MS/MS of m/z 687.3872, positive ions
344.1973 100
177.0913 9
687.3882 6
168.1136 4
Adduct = [2M+H]+
Formula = C19H25N3O3
Smiles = Cc1n[nH]c(C)c1C(C)C(=O)NC(C)(C)c1ccc2c(c1)OCCO2
Instrument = Bruker timsTOF Pro 2
Collision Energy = 20 eV
Ccs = 257.2
